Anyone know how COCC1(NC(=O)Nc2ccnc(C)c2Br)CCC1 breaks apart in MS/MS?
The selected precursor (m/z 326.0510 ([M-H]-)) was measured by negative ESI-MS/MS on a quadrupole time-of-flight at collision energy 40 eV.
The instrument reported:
78.919,33%; 105.046,77%; 184.972,100%
CCS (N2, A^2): 167.9
